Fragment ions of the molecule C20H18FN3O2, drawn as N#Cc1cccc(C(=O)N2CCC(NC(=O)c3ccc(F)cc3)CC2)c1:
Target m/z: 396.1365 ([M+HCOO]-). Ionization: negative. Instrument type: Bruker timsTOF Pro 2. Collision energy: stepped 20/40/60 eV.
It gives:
95.0313 73 C6H4F-
102.0344 46 C7H4N-
137.0397 70
138.0360 114 C7H5FNO-
145.0439 25
198.0657 43 C11H8N3O-
254.0959 36
348.1157 60
350.1318 999 C20H17FN3O2-
351.1282 32
351.1449 24
Ion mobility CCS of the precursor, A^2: 196.9
